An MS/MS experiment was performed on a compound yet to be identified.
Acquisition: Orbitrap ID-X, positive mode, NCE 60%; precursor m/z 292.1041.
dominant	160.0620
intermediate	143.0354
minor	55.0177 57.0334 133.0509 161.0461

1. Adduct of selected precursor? [M+H]+
2. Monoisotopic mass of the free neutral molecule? 291.0968
3. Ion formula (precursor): C12H14N5O4+
4. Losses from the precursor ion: C5H8O4 (an anhydropentose) to 160.0620
5. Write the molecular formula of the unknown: C12H13N5O4
6. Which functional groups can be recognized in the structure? alcohol; aniline nitrogen; nitrile; pyrimidine
7. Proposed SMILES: N#Cc1cn(C2OC(CO)C(O)C2O)c2ncnc(N)c12
8. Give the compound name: Toyocamycin
9. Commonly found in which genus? Streptomyces
